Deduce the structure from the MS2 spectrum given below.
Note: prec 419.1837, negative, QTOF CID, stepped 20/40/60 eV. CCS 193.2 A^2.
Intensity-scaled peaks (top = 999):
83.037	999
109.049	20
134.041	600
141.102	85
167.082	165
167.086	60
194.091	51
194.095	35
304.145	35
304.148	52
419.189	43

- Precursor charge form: [M+HCOO]-
- Molecular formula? C18H23FN6O2
- Annotation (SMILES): Cc1nnnn1C(Cc1ccc(F)cc1)C(=O)N1CCC(CC(N)=O)CC1
